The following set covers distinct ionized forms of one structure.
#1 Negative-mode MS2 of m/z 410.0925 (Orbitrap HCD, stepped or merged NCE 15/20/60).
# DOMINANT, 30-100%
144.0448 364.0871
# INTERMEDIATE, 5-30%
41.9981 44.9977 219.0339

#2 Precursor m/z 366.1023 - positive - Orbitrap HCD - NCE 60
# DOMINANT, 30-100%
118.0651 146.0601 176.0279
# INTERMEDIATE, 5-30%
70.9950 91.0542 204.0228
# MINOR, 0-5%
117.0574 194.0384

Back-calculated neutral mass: 365.0943 from 410.0925 as [M+HCOO]-; 365.0950 from 366.1023 as [M+H]+.
formula: C18H15N5O2S
fragments: from the [M+H]+ precursor, 204.0228 C9H6N3OS+, 176.0279 C8H6N3S+, 146.0601 C9H8NO+, 118.0651 C8H8N+, 91.0542 C7H7+
smiles: C(=O)(Cc1csc(-c2ncccn2)n1)NCc1ccc2c(c1)CC(=O)N2
